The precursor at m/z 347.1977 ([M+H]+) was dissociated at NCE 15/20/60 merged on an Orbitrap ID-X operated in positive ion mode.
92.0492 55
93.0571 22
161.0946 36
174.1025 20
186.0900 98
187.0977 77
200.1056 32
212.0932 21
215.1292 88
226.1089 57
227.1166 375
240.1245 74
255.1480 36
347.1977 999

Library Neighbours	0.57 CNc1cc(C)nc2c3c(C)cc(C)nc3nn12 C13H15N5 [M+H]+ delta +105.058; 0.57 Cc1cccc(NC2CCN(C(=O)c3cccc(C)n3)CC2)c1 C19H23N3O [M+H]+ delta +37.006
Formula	C20H22N6
Rdbe	13
Groups	pyridine, pyrazole, pyrimidine
Smiles	CCCc1cc(NCc2cccnc2)n2nc3nc(C)cc(C)c3c2n1
